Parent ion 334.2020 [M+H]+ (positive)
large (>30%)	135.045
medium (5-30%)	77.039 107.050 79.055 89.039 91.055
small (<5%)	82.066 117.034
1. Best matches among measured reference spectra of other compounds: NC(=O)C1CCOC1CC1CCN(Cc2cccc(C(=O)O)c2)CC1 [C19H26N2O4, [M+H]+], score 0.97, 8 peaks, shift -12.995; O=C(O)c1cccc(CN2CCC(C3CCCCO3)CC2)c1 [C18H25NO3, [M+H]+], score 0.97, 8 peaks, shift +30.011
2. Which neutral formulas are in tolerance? C19H27NO4 (+2.1 ppm), C13H28N5O3P (+5.2 ppm), C9H26ClF2N9 (-6.2 ppm), C10H26F3N7S (+7.4 ppm); 20 CHNOPSFCl formulas within 10 ppm
3. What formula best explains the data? C19H27NO4
4. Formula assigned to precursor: C19H28NO4+
5. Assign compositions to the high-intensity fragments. 135.045 C8H7O2+, 107.050 C7H7O+, 77.039 C6H5+
6. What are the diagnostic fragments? 91.055 = benzyl/tropylium, 77.039 = phenyl
7. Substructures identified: carboxylic acid; tertiary amine; benzene ring; piperidine
8. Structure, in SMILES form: O=C(O)c1cccc(CN2CCC(OCC3CCCCO3)CC2)c1
9. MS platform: Bruker timsTOF Pro 2
10. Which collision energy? 60 eV
11. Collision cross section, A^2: 187.8
